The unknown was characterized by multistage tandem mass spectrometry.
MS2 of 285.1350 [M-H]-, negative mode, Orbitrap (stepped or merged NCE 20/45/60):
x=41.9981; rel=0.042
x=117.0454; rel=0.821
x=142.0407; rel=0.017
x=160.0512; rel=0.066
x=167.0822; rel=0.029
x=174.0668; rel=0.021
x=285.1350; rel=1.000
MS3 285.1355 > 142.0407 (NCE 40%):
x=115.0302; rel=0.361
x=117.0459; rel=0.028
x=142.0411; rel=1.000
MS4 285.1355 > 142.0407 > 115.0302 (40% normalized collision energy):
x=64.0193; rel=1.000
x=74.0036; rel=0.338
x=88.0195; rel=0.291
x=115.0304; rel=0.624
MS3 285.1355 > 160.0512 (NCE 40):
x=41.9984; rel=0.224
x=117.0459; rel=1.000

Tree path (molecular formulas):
C15H17N4O2- -(C7H13NO2)-> C8H4N3- -(CHN)-> C7H3N2-
C15H17N4O2- -(C7H11NO)-> C8H6N3O-
{"formula": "C15H18N4O2", "smiles": "CNC(=O)C1CCCC1NC(=O)c1ccc2[nH]ccc2n1"}
